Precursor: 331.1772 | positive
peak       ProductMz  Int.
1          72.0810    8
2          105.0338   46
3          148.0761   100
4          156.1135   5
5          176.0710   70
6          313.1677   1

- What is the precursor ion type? [M+H]+
- What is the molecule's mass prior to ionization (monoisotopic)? 330.1692
- Candidate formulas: C17H22N4O3 (+2.2 ppm), C11H23N8O2P (+5.3 ppm), C9H27ClN8OS (-5.4 ppm), C13H28ClFN2O4 (-6.8 ppm); 39 CHNOPSFCl formulas within 10 ppm
- Composition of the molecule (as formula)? C17H22N4O3
- Label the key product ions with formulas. 176.0710 C10H10NO2+; 148.0761 C9H10NO+; 105.0338 C7H5O+
- Canonical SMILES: Cc1noc(C(NC(=O)C(C)NC(=O)c2ccccc2)C(C)C)n1
- Instrument: Bruker timsTOF Pro 2
- Which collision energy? 20 eV
- Collision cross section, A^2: 177.2
